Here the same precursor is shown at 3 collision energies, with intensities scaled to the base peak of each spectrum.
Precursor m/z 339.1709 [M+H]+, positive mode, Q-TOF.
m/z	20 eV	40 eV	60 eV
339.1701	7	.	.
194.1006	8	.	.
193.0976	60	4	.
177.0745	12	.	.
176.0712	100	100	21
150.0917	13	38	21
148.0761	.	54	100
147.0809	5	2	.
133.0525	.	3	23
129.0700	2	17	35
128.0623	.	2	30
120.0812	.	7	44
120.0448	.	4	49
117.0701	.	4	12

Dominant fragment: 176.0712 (C10H10NO2+) at low energy, 148.0761 (C9H10NO+) at high energy.
Annotated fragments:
193.0976 C10H13N2O2+, 176.0712 C10H10NO2+, 150.0917 C9H12NO+, 148.0761 C9H10NO+, 133.0525 C8H7NO+, 129.0700 C10H9+, 128.0623 C10H8+, 120.0812 C8H10N+
What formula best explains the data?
C20H22N2O3
Output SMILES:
CN1CCOc2ccc(C(=O)NC3c4ccccc4CCC3O)cc21
